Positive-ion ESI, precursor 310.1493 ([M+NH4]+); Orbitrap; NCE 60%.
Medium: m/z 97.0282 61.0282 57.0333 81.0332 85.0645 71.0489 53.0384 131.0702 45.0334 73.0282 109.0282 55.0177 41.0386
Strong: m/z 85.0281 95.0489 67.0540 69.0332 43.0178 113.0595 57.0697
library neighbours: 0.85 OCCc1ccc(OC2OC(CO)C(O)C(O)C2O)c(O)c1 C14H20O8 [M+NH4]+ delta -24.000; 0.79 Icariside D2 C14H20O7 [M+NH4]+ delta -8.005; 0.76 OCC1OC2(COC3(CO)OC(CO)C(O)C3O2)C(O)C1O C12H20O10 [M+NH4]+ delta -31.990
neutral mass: 292.1158
candidate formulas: C12H20O8 (-1.2 ppm), C8H16F4N4O3 (-1.3 ppm), C15H23Cl2F (-2.1 ppm), C9H20F3N2O3P (-3.0 ppm); 14 CHNOPSFCl formulas within 5 ppm
formula: C12H20O8
diagnostic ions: 57.0697 = butyl cation
class: Fatty acyl glycosides
smiles: CC1(C)COC(=O)C1OC1OC(CO)C(O)C(O)C1O
name: Pantoyl lactone glucoside
reported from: Lygodium japonicum
